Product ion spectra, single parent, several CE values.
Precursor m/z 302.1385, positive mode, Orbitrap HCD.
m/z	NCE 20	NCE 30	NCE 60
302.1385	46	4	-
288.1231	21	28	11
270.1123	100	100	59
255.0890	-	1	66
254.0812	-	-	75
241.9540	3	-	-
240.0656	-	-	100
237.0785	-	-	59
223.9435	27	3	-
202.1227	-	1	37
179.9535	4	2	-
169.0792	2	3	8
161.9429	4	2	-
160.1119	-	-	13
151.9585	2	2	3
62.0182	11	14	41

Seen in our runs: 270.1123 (C16H16NO3+) tops the low-energy scan, 240.0656 (C14H10NO3+) tops the high-energy scan.
Question: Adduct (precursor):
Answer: [M+H]+
Question: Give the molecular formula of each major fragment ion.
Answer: 288.1231 C16H18NO4+, 270.1123 C16H16NO3+, 255.0890 C15H13NO3+, 254.0812 C15H12NO3+, 240.0656 C14H10NO3+, 237.0785 C15H11NO2+, 202.1227 C13H16NO+
Question: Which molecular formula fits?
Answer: C17H19NO4
Question: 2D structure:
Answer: COC(=O)c1c(O)cc(C(C)(C)C)n(-c2ccccc2)c1=O
